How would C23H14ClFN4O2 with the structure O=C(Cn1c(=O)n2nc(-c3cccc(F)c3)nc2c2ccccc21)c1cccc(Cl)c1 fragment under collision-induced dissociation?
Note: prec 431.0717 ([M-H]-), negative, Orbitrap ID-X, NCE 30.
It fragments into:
291.0685 <28.5> <C16H8FN4O->
319.0620 <100.0>
387.0791 <34.2>
